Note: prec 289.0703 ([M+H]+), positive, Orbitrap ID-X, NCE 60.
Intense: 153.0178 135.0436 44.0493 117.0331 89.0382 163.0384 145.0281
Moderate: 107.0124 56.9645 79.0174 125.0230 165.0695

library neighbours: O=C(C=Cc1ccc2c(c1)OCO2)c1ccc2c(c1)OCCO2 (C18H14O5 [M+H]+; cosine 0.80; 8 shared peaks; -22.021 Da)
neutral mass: 288.0634
candidate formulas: C15H12O6 (-1.3 ppm), C12H4N10 (+3.4 ppm), C16H16OS2 (-4.3 ppm); 28 CHNOPSFCl formulas within 5 ppm
formula: C15H12O6
